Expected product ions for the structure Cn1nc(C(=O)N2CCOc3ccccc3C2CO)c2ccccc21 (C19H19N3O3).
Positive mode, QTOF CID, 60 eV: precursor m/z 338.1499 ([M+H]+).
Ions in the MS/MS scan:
159.055:1.00 C9H7N2O+
158.072:0.59 C9H8N3+
104.050:0.32 C7H6N+
77.039:0.21 C6H5+
131.061:0.12 C8H7N2+
143.048:0.10 C10H7O+
90.034:0.03
129.045:0.03 C8H5N2+
91.055:0.03 C7H7+
106.065:0.02 C7H8N+
Ion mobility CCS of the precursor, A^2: 254.1
